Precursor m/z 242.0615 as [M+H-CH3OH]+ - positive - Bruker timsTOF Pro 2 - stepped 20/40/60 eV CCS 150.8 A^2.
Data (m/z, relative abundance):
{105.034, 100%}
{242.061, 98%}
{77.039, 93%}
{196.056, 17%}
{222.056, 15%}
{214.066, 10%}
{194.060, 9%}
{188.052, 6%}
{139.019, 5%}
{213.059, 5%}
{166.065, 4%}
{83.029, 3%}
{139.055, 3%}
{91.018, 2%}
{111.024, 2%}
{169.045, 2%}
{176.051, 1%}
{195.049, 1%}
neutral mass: 273.0801
precursor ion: C14H9FNO2+
fragments: 222.056 C14H8NO2+, 214.066 C13H9FNO+, 213.059 C13H8FNO+, 196.056 C13H7FN+, 194.060 C13H8NO+, 139.019 C7H4FO2+, 105.034 C7H5O+, 77.039 C6H5+
neutral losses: FH (hydrogen fluoride) to 222.056, CO (carbon monoxide) to 214.066, CH2O2 (formic acid (or H2O + CO)) to 196.056
diagnostic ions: 105.034 = benzoyl, 77.039 = phenyl
formula: C15H12FNO3
rdbe: 10
groups: ester, amide, methoxy, benzene ring, aryl fluoride
name: methyl 3-benzamido-4-fluorobenzoate
smiles: COC(=O)c1ccc(F)c(NC(=O)c2ccccc2)c1
